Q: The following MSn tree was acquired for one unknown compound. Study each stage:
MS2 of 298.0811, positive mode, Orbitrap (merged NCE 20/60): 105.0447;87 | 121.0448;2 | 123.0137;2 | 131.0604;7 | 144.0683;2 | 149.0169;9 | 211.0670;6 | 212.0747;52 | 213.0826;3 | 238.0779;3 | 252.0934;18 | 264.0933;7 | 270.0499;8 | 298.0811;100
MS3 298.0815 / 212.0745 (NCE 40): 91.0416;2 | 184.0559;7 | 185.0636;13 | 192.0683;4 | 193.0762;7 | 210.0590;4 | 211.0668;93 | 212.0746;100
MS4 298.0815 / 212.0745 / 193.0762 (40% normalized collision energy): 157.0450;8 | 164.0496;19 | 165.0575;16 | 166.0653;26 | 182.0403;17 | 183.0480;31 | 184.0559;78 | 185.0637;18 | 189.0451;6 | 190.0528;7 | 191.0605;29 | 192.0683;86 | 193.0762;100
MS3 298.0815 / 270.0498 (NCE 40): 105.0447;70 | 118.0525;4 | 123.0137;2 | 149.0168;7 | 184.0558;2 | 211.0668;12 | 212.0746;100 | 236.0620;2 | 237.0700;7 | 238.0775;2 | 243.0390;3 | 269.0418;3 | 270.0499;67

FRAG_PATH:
C16H13FN3S+, minus C2H4 gives C14H9FN3S+
ADDUCT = [M+H]+
FORMULA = C16H12FN3S
CLASS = Imidazoles
SMILES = Fc1ccc(-c2nc3n(c2-c2ccncc2)CCS3)cc1
